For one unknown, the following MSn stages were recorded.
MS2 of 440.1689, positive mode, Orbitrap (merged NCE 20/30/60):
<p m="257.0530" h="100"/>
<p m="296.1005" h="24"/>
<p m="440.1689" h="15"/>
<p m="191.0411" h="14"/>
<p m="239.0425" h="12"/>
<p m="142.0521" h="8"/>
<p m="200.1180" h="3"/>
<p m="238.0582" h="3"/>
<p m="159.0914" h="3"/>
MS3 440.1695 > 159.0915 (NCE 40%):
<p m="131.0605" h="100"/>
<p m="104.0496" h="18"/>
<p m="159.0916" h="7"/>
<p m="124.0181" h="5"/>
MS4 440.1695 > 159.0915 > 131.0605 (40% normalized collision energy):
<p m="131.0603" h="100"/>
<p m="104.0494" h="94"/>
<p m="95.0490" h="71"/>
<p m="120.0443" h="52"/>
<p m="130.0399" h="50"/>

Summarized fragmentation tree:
C23H21F3N5O+ -(C13H10F3N3O)-> C10H11N2+ -(C2H4)-> C8H7N2+
adduct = [M+H]+
formula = C23H20F3N5O
smiles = N#Cc1ccc(N2CCCN(C(=O)c3ccn(-c4cccc(C(F)(F)F)c4)n3)CC2)cc1
